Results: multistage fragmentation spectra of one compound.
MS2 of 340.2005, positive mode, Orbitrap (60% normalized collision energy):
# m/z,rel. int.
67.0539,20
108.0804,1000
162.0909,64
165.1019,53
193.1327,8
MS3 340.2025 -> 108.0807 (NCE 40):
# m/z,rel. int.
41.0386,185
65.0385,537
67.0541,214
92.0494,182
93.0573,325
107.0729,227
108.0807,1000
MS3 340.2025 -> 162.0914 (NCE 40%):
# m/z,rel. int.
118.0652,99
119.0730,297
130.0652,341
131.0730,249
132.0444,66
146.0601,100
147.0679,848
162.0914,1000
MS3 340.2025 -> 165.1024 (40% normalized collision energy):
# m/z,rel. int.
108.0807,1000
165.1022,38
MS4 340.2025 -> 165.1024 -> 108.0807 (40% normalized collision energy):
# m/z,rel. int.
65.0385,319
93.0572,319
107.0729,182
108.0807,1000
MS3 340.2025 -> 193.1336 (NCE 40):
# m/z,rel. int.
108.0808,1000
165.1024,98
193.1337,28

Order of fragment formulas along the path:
C20H26N3O2+ -(C13H16N2O2)-> C7H10N+
C20H26N3O2+ -(C10H14N2O)-> C10H12NO+
C20H26N3O2+ -(C11H13NO)-> C9H13N2O+ -(C2H3NO)-> C7H10N+
C20H26N3O2+ -(C9H9NO)-> C11H17N2O+
- Fragmented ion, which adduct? [M+H]+
- Give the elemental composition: C20H25N3O2
- Enter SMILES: C(CCn1ccc2cc(OC)ccc21)NC(=O)Cn1c(C)ccc1C
